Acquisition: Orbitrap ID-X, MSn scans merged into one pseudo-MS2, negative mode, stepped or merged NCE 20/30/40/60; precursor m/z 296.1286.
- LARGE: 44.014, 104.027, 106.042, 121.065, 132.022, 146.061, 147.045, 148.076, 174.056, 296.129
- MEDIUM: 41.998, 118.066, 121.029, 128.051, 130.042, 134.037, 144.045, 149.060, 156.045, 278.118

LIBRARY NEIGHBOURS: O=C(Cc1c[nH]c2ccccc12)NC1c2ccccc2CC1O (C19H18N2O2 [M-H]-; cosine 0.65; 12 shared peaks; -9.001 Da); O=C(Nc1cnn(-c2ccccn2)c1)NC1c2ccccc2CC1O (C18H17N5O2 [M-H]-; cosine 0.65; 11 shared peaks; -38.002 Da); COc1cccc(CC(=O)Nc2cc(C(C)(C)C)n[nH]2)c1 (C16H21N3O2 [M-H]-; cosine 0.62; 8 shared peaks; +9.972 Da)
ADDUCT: [M-H]-
NEUTRAL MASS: 297.1365
CANDIDATE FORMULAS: C13H20ClN5O (+0.8 ppm), C18H19NO3 (-2.1 ppm), C9H21FN5O3P (-2.4 ppm); 14 CHNOPSFCl formulas within 5 ppm
FORMULA: C18H19NO3
DIAGNOSTIC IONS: 41.998 = cyanate
SMILES: c12ccccc1C(NC(=O)Cc1cccc(OC)c1)C(O)C2
